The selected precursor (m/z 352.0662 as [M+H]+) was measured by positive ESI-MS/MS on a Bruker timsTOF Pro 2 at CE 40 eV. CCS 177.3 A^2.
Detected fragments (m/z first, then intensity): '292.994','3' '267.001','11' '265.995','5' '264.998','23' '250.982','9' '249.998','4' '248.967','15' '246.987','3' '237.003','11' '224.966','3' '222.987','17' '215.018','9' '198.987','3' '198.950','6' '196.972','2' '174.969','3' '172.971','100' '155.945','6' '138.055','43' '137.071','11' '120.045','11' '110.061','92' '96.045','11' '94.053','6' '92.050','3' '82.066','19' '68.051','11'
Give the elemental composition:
C15H18BrN3O2
Detected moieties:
amide; pyridine; aryl bromide
Canonical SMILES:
Cc1noc(C)c1CC(=O)N(c1ccc(Br)cn1)C(C)C
Title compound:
N-(5-bromopyridin-2-yl)-2-(3,5-dimethyl-1,2-oxazol-4-yl)-N-(propan-2-yl)acetamide
